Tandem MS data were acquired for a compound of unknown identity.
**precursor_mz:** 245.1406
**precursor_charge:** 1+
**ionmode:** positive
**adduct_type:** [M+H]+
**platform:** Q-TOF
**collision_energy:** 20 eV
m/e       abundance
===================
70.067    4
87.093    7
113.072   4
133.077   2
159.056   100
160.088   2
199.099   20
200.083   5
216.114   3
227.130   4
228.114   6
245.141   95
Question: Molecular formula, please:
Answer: C13H16N4O
Question: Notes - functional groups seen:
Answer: amide, primary amine, benzene ring, pyrrolidine, pyrazole
Question: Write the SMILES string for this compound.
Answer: Cc1ccc2[nH]nc(C(=O)N3CCC(N)C3)c2c1
